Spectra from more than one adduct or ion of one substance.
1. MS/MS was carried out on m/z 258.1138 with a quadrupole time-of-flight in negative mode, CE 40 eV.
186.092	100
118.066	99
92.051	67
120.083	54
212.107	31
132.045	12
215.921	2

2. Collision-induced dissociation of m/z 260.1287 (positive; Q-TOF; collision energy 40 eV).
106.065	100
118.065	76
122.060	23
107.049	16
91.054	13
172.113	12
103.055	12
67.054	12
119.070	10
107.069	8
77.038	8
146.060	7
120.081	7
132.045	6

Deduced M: 259.1211 from 258.1138 as [M-H]-; 259.1214 from 260.1287 as [M+H]+.
FORMULA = C15H17NO3
FRAGMENTS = from the [M+H]+ precursor, 172.113 C12H14N+, 122.060 C7H8NO+, 118.065 C8H8N+, 106.065 C7H8N+, 91.054 C7H7+
SMILES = O=C(O)CCc1ccc(NC(=O)C2CC=CC2)cc1
